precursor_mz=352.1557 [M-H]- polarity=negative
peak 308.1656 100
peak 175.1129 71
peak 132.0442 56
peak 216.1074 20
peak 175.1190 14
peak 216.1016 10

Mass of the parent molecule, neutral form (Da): 353.1627
Identify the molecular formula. C21H23NO4
Which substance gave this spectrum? 2-{3-[4-(4-methylphenyl)oxane-4-amido]phenyl}acetic acid
Output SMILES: Cc1ccc(C2(C(=O)Nc3cccc(CC(=O)O)c3)CCOCC2)cc1
Instrument: Bruker timsTOF Pro 2
Which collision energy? 40 eV
Collision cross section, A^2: 191.5
